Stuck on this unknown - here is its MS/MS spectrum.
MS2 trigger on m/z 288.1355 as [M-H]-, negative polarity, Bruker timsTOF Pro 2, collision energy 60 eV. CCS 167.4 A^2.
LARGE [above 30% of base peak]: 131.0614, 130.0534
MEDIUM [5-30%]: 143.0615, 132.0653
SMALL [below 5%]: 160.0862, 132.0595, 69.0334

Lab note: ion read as [M-H]-, so M = 288.1355 + 1.0073 = 289.1428 Da.
Searched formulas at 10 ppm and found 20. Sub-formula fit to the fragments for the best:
C15H19N3O3 +0.5 ppm, 100%
C13H24NO4P -5.3 ppm, 99%
C8H16FN9O2 +5.8 ppm, 100%
C11H15N9O +9.8 ppm, 100%
Both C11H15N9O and C15H19N3O3 rationalize the MS/MS pattern to the same extent, and the correct formula is C15H19N3O3 (+0.5 ppm, RDBE 8).
Product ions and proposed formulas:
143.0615 C9H7N2-, loss of C6H11NO3
131.0614 C8H7N2-, loss of C7H11NO3
130.0534 C8H6N2-, loss of C7H12NO3
Product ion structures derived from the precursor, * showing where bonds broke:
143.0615 *CCc1nc2ccccc2[nH]1
131.0614 *Cc1nc2ccccc2[nH]1
130.0534 *Cc1nc2ccccc2[nH]1
The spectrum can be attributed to N-[2-(1H-1,3-benzodiazol-2-yl)ethyl]-4-hydroxyoxane-4-carboxamide, C15H19N3O3, O=C(NCCc1nc2ccccc2[nH]1)C1(O)CCOCC1.
